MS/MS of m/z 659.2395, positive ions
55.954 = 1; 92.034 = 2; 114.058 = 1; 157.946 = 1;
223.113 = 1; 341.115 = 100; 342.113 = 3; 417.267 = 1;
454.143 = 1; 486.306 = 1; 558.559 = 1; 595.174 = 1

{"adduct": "[2M+Na]+", "formula": "C16H19ClN4O", "precursor_ion": "C32H38Cl2N8NaO2+", "rdbe": "9", "smiles": "Cn1cc(C(=O)NC(c2cccc(Cl)c2)C2CCCC2)nn1", "instrument": "Bruker timsTOF Pro 2", "collision_energy": "60 eV", "ccs": "251.9"}
